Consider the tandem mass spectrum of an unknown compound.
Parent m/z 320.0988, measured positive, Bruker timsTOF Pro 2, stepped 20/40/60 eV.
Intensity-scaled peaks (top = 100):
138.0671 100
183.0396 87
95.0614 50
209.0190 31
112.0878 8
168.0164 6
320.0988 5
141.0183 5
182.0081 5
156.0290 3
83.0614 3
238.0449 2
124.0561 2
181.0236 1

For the [M+H]+ case the neutral comes to 320.0988 - 1.0073 = 319.0915 Da.
Elemental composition C14H14FN5OS (+3.8 ppm, RDBE 10), picked from 58 formulas within 10 ppm.
Fragment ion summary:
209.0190 C9H6FN2OS+, loss of C5H9N3
183.0396 C8H8FN2S+, loss of C6H7N3O
138.0671 C6H8N3O+, loss of C8H7FN2S
112.0878 C5H10N3+, loss of C9H5FN2OS
83.0614 C4H7N2+, loss of C10H8FN3OS
Annotated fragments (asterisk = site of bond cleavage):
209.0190 *C(=O)Nc1nc2cc(F)c(C)cc2s1
183.0396 *Nc1nc2cc(F)c(C)cc2s1
138.0671 *C(=O)NCc1ccnn1C
112.0878 *NCc1ccnn1C
So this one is 3-(5-fluoro-6-methyl-1,3-benzothiazol-2-yl)-1-[(1-methyl-1H-pyrazol-5-yl)methyl]urea, C14H14FN5OS, with SMILES Cc1cc2sc(NC(=O)NCc3ccnn3C)nc2cc1F.
